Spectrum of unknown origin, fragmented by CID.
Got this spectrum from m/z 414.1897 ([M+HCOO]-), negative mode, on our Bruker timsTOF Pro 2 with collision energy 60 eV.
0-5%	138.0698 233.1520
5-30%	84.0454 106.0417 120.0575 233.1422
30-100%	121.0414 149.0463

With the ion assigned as [M+HCOO]-, the free molecule has mass 414.1897 - 44.9982 = 369.1915.
Mass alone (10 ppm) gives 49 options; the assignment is C18H23N7O2, error +0.5 ppm, RDBE 11.
Fragment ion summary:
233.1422 C12H17N4O-, loss of C7H7N3O3
149.0463 C6H5N4O-, loss of C13H19N3O3
121.0414 C6H5N2O-, loss of C13H19N5O3
120.0575 C6H6N3-, loss of C13H18N4O4
106.0417 C5H4N3-, loss of C14H20N4O4
Cleavage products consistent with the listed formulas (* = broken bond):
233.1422 *CCCCCC(*)c1noc(-c2cnn(C)c2)n1
149.0463 *c1noc(-c2cnn(C)c2)n1
121.0414 *C(=O)CCc1c[nH]cn1
Here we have 3-(1H-imidazol-4-yl)-1-{2-[5-(1-methyl-1H-pyrazol-4-yl)-1,2,4-oxadiazol-3-yl]azepan-1-yl}propan-1-one, C18H23N7O2, whose SMILES is Cn1cc(-c2nc(C3CCCCCN3C(=O)CCc3c[nH]cn3)no2)cn1.
